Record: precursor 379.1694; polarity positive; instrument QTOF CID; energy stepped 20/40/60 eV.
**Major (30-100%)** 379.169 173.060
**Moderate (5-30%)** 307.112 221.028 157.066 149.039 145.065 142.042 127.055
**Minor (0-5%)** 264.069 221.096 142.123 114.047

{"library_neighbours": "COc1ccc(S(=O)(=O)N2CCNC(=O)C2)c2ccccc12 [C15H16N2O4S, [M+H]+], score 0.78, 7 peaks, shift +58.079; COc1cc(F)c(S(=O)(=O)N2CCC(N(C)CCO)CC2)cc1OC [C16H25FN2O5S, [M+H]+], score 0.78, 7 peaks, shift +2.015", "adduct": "[M+H]+", "candidate_formulas": "C19H26N2O4S (+2.1 ppm), C12H21ClF2N10 (+3.7 ppm), C15H19F5N6 (+7.9 ppm); 94 CHNOPSFCl formulas within 10 ppm", "formula": "C19H26N2O4S", "smiles": "COc1ccc(S(=O)(=O)NCCN2CCOCC2(C)C)c2ccccc12"}
